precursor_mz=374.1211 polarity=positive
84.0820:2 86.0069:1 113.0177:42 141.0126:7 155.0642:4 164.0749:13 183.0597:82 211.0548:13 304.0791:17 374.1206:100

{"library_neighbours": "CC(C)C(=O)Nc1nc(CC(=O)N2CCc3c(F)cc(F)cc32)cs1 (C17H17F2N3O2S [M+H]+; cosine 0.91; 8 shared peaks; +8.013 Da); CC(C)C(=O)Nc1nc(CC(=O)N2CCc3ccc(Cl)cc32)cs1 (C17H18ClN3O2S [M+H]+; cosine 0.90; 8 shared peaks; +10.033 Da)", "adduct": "[M+H]+", "formula": "C15H23N3O4S2", "smiles": "CCN(C(=O)Cc1csc(NC(=O)C(C)C)n1)C1CCS(=O)(=O)C1", "instrument": "Bruker timsTOF Pro 2", "collision_energy": "stepped 20/40/60 eV", "ccs": "181.9"}
